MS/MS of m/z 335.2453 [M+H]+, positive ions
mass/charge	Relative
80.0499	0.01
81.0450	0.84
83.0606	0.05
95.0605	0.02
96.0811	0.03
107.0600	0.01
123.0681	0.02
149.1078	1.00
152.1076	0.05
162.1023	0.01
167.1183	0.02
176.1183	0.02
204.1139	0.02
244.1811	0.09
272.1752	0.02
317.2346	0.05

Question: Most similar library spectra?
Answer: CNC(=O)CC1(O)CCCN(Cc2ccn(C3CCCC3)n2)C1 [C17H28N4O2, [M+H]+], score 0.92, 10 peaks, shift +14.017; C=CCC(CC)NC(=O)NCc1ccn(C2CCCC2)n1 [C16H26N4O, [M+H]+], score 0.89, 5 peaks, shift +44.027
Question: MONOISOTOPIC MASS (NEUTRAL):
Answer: 334.2369
Question: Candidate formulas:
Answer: C15H31FN4O3 (0.0 ppm), C16H35N2O3P (-1.5 ppm), C18H30N4O2 (+3.4 ppm), C11H27FN10O (+8.0 ppm), C23H30N2 (-8.6 ppm); 12 CHNOPSFCl formulas within 10 ppm
Question: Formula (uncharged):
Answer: C18H30N4O2
Question: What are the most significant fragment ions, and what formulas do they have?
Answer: 244.1811 C15H22N3+; 149.1078 C9H13N2+; 81.0450 C4H5N2+
Question: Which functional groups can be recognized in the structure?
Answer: amide, alcohol, tertiary amine, piperidine, pyrazole
Question: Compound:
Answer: 2-{1-[(1-cyclopentyl-1H-pyrazol-3-yl)methyl]-3-hydroxypiperidin-3-yl}-N,N-dimethylacetamide
Question: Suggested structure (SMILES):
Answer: C1CCN(Cc2ccn(C3CCCC3)n2)CC1(O)CC(=O)N(C)C
Question: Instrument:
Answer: Bruker timsTOF Pro 2
Question: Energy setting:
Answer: 40 eV
Question: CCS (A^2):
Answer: 183.8
